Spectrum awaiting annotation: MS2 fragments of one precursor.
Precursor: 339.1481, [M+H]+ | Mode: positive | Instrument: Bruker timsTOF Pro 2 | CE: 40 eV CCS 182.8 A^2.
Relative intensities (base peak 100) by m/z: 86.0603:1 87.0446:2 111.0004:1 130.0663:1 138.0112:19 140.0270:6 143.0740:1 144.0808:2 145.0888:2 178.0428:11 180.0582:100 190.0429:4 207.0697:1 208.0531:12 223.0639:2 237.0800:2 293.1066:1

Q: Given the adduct [M+H]+, what is the neutral mass? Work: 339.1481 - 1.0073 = 338.1408 Da.
Mass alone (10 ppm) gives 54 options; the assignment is C17H23ClN2O3, error +3.3 ppm, RDBE 7.
Working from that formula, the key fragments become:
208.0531 C11H11ClNO+, loss of C6H13NO2
180.0582 C10H11ClN+, loss of C7H13NO3
178.0428 C10H9ClN+, loss of C7H15NO3
140.0270 C7H7ClN+, loss of C10H17NO3
138.0112 C7H5ClN+, loss of C10H19NO3
Everything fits CCOC(=O)C(C)CNC(=O)C1CCN(c2ccccc2Cl)C1, a C17H23ClN2O3 molecule.
